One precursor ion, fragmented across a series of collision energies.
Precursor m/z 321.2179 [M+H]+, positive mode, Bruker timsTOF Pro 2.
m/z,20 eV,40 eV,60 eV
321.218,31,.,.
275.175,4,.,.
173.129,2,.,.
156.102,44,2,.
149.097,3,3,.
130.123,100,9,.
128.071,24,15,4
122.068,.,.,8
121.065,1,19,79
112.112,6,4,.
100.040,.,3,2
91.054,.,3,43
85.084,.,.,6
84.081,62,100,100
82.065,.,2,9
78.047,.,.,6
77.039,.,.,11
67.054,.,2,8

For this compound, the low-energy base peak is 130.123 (C7H16NO+) and the high-energy base peak is 84.081 (C5H10N+).
1. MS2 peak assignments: 156.102 C8H14NO2+; 130.123 C7H16NO+; 128.071 C6H10NO2+; 121.065 C8H9O+; 91.054 C7H7+; 84.081 C5H10N+; 77.039 C6H5+
2. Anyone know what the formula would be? C18H28N2O3
3. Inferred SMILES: CCOC1CCN(C(=O)NC(C)Cc2cccc(OC)c2)CC1
